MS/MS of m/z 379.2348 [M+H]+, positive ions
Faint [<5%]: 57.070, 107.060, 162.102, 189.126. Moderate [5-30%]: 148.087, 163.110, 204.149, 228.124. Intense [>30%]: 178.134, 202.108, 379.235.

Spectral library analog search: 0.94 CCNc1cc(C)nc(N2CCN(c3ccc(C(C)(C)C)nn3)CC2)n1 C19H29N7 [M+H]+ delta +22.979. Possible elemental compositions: C12H30N10O2S (+0.3 ppm), C20H26N8 (-1.4 ppm), C17H35FN4S2 (-3.2 ppm); 16 CHNOPSFCl formulas within 5 ppm. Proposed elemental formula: C20H26N8. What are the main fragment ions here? 228.124 C12H14N5+, 204.149 C12H18N3+, 202.108 C10H12N5+, 178.134 C10H16N3+, 163.110 C9H13N3+. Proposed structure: Cc1ccn(-c2ccc(N3CCN(c4ccc(C(C)(C)C)nn4)CC3)nn2)n1. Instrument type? Orbitrap ID-X. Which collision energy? merged NCE 20/45/60.
